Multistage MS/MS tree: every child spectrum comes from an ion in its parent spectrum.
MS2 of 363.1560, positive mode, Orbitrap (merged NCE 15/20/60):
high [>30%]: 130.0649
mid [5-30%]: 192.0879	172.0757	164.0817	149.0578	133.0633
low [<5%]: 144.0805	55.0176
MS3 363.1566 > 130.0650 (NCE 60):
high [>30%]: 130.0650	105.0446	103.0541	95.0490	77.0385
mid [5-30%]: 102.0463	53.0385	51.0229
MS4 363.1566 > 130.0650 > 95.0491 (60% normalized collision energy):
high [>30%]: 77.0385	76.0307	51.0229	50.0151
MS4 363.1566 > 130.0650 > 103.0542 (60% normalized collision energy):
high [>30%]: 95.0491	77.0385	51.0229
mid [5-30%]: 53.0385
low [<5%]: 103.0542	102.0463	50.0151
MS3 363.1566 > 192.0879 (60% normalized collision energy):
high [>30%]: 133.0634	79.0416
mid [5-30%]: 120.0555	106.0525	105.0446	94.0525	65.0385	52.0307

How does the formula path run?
C19H19N6O2+ -(C10H11N5O2)-> C9H8N+ -(CHN)-> C8H7+
C19H19N6O2+ -(C11H9NO)-> C8H10N5O+
1. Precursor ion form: [M+H]+
2. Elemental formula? C19H18N6O2
3. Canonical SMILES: COc1ccc(NC(=O)CCc2c[nH]c3ccccc23)cc1-n1cnnn1
